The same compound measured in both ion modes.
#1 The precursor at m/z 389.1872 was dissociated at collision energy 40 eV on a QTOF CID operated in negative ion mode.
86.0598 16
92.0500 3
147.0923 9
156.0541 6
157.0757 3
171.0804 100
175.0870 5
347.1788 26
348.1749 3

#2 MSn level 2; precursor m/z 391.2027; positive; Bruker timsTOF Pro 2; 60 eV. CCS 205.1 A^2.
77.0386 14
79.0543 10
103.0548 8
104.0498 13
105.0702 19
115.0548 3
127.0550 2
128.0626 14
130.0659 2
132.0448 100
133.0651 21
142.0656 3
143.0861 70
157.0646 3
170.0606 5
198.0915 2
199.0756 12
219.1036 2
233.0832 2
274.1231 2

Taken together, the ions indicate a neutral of 390.1945 from 389.1872 as [M-H]-; 390.1954 from 391.2027 as [M+H]+.
formula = C24H26N2O3
fragments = from the [M-H]- precursor, 347.1788 C22H23N2O2-; 175.0870 C10H11N2O-; 171.0804 C12H11O-; 147.0923 C9H11N2-; 86.0598 C4H8NO-
smiles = CCc1ccc(-c2ccc(C(=O)Nc3ccccc3CN(CC)C(C)=O)o2)cc1
